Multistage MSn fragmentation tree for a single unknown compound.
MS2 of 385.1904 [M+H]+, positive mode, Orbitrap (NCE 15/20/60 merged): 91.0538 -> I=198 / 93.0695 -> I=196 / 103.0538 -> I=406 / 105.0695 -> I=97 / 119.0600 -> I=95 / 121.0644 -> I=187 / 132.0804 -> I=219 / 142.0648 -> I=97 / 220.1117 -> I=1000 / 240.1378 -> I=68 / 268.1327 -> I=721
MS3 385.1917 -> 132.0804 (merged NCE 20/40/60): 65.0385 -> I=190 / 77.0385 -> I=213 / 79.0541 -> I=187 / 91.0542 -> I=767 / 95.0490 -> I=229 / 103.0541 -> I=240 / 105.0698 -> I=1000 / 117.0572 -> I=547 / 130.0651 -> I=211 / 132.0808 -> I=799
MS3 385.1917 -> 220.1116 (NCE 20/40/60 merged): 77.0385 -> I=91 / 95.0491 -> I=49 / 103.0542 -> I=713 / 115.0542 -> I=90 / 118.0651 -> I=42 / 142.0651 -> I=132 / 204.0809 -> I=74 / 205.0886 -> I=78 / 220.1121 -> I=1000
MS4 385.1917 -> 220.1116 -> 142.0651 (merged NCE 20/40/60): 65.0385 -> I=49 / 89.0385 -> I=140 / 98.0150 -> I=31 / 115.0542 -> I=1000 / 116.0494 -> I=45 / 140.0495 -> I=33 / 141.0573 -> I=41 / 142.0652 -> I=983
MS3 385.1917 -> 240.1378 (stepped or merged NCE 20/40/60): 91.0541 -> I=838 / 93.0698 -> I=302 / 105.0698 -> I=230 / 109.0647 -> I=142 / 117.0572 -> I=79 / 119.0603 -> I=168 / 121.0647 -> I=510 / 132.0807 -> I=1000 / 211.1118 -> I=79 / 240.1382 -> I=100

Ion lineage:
C25H25N2O2+ -(C16H15NO2)-> C9H10N+
C25H25N2O2+ -(C9H11NO2)-> C16H14N+ -(C6H6)-> C10H8N+
C25H25N2O2+ -(C9H7NO)-> C16H18NO+
Best-fit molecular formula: C25H24N2O2. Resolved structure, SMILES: Cc1ccc(OCC(=O)NCC(c2ccccc2)c2c[nH]c3ccccc23)cc1.
